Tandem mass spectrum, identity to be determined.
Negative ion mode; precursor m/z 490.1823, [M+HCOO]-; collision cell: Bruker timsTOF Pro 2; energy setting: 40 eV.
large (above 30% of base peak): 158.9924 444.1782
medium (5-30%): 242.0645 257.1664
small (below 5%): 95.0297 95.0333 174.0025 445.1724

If [M+HCOO]- is correct, the neutral compound is 490.1823 - 44.9982 = 445.1841 Da.
167 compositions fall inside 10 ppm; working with C23H28FN3O3S (+1.2 ppm; RDBE 11).
Main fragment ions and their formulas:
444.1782 C23H27FN3O3S-, loss of formic acid from the adduct (CH2O2)
257.1664 C16H21N2O-, loss of C8H8FNO4S
174.0025 C6H5FNO2S-, loss of C18H24N2O3
158.9924 C6H4FO2S-, loss of C18H25N3O3
95.0297 C6H4F-, loss of C18H25N3O5S
With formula C23H28FN3O3S, the structure that explains the spectrum is O=C(NC1CCN(Cc2ccccc2)C1)C1CCCN(S(=O)(=O)c2ccc(F)cc2)C1.
